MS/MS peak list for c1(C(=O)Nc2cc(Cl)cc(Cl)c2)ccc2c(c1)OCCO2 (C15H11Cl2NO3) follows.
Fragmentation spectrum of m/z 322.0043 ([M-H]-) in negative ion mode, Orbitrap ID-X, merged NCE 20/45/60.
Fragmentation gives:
moderate [5 to 30%]: 69.0342 / 81.0343 / 97.0291 / 107.0137 / 159.9721 / 293.9730. major [over 30%]: 105.0217 / 322.0043.
